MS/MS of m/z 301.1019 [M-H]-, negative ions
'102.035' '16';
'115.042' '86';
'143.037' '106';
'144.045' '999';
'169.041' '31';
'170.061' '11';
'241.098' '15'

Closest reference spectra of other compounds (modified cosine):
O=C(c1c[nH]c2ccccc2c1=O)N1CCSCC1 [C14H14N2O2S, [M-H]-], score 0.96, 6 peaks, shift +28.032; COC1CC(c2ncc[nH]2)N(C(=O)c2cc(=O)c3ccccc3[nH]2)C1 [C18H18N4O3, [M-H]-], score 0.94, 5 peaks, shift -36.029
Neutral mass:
302.1089
Formula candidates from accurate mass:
C14H12F2N6 (+0.1 ppm), C16H18N2O2S (+0.9 ppm), C11H21F3N2S2 (-2.1 ppm), C11H18F4N2OS (+5.2 ppm); 49 CHNOPSFCl formulas within 10 ppm
Neutral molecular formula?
C16H18N2O2S
Name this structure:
3-(2,2-dimethylthiomorpholine-4-carbonyl)-1,4-dihydroquinolin-4-one
Candidate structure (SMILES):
CC1(C)CN(C(=O)c2c[nH]c3ccccc3c2=O)CCS1
Which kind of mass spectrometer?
Bruker timsTOF Pro 2
Which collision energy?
60 eV
Collision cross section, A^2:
170.1
